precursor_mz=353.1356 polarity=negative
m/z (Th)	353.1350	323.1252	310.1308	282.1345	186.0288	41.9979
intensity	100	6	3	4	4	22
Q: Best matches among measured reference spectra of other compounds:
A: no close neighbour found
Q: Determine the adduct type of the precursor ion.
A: [M-H]-
Q: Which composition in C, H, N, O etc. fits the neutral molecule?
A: C17H18N6O3
Q: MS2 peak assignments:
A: 323.1252 C16H15N6O2-
Q: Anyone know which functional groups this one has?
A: aniline nitrogen, benzene ring, piperidine
Q: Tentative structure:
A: CC1CCCN(c2nc3nonc3nc2Nc2ccc3c(c2)OCO3)C1
Q: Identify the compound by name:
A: N-(1,3-benzodioxol-5-yl)-6-(3-methylpiperidin-1-yl)[1,2,5]oxadiazolo[3,4-b]pyrazin-5-amine
Q: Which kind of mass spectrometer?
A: Orbitrap ID-X
Q: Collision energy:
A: 20% (normalized)
